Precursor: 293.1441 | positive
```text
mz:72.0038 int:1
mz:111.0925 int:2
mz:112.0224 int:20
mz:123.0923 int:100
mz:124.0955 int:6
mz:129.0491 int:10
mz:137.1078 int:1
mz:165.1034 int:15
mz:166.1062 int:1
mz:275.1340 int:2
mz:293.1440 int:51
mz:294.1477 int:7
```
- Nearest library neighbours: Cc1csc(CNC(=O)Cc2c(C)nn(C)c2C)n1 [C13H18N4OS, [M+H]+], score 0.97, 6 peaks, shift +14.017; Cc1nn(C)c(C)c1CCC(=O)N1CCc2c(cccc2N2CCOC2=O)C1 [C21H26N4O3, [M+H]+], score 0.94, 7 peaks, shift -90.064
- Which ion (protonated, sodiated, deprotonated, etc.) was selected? [M+H]+
- Neutral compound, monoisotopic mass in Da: 292.1358
- Candidate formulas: C14H20N4OS (+3.6 ppm), C16H18F2N2O (-6.5 ppm), C16H21ClN2O (+8.8 ppm), C15H21N2O2P (+9.4 ppm); 24 CHNOPSFCl formulas within 10 ppm
- what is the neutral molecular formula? C14H20N4OS
- Top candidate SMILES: c1(C)csc(CNC(=O)CCc2c(C)nn(C)c2C)n1
- Which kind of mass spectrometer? Bruker timsTOF Pro 2
- Which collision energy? stepped 20/40/60 eV
- Collision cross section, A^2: 165.9
